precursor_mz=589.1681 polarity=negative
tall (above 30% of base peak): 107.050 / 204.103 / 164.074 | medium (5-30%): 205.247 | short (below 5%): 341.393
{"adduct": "[2M-H]-", "formula": "C14H17NO4S", "precursor_ion": "C28H33N2O8S2-", "fragments": "204.103 C12H14NO2-; 107.050 C7H7O-", "smiles": "Cc1ccccc1OCC(=O)NC1(C(=O)O)CCSC1", "instrument": "Bruker timsTOF Pro 2", "collision_energy": "60 eV", "ccs": "237.4"}
